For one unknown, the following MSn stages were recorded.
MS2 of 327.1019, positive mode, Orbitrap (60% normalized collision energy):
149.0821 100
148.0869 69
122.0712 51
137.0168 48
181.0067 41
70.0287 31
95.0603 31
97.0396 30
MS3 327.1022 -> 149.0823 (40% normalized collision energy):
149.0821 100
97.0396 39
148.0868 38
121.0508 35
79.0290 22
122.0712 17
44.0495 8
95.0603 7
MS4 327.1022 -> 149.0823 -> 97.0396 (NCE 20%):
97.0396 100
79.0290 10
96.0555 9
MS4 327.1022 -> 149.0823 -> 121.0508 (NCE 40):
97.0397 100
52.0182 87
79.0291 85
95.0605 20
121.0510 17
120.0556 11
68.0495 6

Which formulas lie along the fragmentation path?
C15H15N6OS+ -(C8H6N2OS)-> C7H9N4+ -(C2H4)-> C5H5N4+
Q: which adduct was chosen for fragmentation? [M+H]+. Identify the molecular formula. C15H14N6OS. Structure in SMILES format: O=C(c1nc2cnccc2s1)N1CCN(c2cnccn2)CC1.
